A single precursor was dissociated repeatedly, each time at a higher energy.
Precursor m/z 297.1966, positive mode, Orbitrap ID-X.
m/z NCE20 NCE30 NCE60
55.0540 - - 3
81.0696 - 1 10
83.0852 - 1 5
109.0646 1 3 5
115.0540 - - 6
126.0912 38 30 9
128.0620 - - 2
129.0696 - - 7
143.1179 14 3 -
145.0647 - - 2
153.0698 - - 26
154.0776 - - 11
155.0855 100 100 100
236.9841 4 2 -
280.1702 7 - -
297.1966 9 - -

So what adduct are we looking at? [M+H]+
MS2 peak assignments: 155.0855 C12H11+, 154.0776 C12H10+, 153.0698 C12H9+, 143.1179 C7H15N2O+, 126.0912 C7H12NO+, 81.0696 C6H9+
Formula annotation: C19H24N2O
In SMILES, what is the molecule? CC(NC(=O)C1CCCC1CN)c1cccc2ccccc12
